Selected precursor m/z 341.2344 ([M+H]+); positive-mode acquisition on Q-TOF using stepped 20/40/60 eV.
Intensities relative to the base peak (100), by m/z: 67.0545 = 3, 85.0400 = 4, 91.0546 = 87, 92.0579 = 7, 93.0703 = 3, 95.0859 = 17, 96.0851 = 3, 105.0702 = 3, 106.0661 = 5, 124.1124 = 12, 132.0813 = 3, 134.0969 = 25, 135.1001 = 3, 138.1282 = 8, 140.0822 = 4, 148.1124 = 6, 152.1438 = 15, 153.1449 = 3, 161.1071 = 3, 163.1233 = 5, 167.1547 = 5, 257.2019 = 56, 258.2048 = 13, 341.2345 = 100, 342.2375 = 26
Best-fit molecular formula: C20H28N4O
Molecular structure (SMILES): Cc1nnc(CN2CCN(Cc3ccccc3)C3(CCCCC3)C2)o1
Putative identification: 1-benzyl-4-[(5-methyl-1,3,4-oxadiazol-2-yl)methyl]-1,4-diazaspiro[5.5]undecane
